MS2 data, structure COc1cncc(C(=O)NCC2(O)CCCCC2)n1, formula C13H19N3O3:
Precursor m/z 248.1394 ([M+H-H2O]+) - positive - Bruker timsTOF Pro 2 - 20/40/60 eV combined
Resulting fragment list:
# mass	I(rel)
67.055	3
79.029	3
79.055	2
82.029	3
93.070	5
95.086	88
109.040	76
137.035	46
154.062	100
166.062	3
248.140	14
